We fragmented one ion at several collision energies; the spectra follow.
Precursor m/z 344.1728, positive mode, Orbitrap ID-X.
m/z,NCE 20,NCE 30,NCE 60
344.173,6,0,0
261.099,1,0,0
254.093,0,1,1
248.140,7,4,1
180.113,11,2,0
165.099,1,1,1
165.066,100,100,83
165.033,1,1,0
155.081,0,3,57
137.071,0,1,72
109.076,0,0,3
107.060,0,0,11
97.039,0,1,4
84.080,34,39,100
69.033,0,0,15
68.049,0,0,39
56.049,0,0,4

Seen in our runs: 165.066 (C8H9N2O2+) tops the low-energy scan, 84.080 (C5H10N+) tops the high-energy scan.
ADDUCT	[M+H]+
FORMULA	C17H21N5O3
SMILES	Cc1ncn(CC(=O)N2CCCC(Oc3ncccn3)C2)c(=O)c1C
